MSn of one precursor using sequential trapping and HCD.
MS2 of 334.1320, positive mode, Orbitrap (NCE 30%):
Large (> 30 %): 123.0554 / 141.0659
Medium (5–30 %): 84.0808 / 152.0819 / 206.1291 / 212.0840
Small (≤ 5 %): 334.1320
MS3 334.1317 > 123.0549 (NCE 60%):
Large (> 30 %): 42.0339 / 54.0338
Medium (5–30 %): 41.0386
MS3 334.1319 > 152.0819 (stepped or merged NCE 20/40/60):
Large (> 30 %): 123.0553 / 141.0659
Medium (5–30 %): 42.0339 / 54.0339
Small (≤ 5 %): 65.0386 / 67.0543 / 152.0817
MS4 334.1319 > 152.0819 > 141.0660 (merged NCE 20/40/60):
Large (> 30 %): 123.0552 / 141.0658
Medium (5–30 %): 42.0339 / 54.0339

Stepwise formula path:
C17H21ClN3O2+ -(C11H14ClNO)-> C6H7N2O+
C17H21ClN3O2+ -(C10H11ClO)-> C7H10N3O+
adduct	[M+H]+
formula	C17H20ClN3O2
smiles	Cc1[nH]nc(C(=O)N2CCC(Oc3ccccc3Cl)CC2)c1C
